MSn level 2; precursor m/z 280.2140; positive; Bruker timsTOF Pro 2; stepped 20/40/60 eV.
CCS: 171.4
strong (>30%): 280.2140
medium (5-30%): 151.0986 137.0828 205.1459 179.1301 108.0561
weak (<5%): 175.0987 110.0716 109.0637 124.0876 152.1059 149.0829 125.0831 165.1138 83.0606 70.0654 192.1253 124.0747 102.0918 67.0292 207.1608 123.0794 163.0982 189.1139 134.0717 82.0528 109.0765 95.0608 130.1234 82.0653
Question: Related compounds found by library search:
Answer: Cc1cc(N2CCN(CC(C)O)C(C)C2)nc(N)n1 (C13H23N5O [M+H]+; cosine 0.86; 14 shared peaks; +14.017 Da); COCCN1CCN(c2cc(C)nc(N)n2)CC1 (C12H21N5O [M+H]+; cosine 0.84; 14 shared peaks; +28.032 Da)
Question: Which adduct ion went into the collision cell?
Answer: [M+H]+
Question: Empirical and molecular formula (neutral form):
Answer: C14H25N5O
Question: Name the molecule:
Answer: 4-[3-ethyl-4-(2-methoxyethyl)piperazin-1-yl]-6-methylpyrimidin-2-amine
Question: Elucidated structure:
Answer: C(C)C1CN(c2cc(C)nc(N)n2)CCN1CCOC
